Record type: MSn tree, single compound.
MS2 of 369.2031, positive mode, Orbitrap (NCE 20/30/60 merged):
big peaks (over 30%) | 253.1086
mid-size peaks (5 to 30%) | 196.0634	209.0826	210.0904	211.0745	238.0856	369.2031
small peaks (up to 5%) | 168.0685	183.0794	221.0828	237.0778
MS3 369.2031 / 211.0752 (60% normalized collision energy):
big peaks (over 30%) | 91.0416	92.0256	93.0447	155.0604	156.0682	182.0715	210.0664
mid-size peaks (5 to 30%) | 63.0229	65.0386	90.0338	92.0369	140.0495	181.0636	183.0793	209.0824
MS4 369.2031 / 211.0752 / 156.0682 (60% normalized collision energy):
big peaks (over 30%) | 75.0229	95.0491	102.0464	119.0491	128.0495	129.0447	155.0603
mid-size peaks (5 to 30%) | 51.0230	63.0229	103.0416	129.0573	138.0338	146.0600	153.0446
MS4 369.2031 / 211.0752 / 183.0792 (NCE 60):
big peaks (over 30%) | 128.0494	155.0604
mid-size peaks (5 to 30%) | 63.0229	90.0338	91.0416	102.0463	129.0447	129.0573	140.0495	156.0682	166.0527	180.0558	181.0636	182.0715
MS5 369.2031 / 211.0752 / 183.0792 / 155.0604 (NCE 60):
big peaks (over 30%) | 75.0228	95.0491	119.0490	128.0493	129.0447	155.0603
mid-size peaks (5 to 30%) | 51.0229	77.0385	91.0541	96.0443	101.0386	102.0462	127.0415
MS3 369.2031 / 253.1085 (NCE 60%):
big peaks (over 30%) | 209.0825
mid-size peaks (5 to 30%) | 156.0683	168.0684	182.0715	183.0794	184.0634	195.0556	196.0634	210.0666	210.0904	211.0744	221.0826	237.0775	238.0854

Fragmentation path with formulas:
C19H25N6O2+, minus C5H12N2O gives C14H13N4O+
So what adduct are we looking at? [M+H]+
What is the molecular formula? C19H24N6O2
Which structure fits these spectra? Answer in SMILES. C1C(O)C(N)CCN1Cc1ccn2ncnc(Nc3cccc(OC)c3)c12
